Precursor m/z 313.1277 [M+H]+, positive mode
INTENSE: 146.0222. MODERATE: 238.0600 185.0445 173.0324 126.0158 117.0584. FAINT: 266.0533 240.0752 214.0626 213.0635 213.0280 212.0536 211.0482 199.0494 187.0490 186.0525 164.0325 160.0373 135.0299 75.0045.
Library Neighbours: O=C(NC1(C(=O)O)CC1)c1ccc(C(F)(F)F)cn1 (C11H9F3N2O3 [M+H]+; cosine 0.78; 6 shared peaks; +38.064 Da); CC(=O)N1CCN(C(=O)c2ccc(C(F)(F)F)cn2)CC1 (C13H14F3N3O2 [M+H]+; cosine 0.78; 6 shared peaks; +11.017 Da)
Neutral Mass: 312.1198
Formula: C14H15F3N4O
Smiles: CNC(=O)c1cnn(-c2ccc(C(F)(F)F)cn2)c1C(C)C
Instrument: Bruker timsTOF Pro 2
Collision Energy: 60 eV
Ccs: 170.1
